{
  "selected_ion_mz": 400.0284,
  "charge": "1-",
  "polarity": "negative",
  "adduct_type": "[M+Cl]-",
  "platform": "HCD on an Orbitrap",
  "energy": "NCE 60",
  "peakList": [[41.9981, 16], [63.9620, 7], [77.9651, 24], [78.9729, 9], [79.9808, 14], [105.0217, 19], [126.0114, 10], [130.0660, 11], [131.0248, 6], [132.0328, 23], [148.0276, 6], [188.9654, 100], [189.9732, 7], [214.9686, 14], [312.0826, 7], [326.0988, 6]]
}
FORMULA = C16H16ClN3O3S
NAME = Indapamide
SMILES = CC1Cc2ccccc2N1NC(=O)c1ccc(Cl)c(S(N)(=O)=O)c1
